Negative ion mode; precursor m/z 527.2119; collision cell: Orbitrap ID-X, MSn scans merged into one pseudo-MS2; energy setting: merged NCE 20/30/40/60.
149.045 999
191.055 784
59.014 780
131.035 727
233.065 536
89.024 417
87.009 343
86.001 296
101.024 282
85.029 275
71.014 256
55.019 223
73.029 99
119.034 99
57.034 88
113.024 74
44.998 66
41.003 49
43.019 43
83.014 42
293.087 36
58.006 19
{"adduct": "[M-H]-", "formula": "C25H36O12", "fragments": "191.055 C7H11O6-, 149.045 C5H9O5-, 59.014 C2H3O2-", "diagnostic_ions": "59.014 = acetate or sugar cross-ring ion", "smiles": "C(C#CC=CCO)#CC=CCCC(CCO)OC1OC(CO)C(O)C(O)C1OC1OCC(O)C(O)C1O", "name": "Coreoside b"}
